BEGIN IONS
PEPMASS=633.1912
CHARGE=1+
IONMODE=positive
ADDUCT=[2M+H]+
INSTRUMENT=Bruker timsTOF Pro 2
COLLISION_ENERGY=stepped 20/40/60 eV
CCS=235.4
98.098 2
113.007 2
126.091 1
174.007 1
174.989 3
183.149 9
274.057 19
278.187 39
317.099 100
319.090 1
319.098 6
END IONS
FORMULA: C13H20N2O3S2
SMILES: CC1NCCCC1C(=O)NCc1ccc(S(C)(=O)=O)s1
NAME: (2R,3R)-N-[(5-methanesulfonylthiophen-2-yl)methyl]-2-methylpiperidine-3-carboxamide
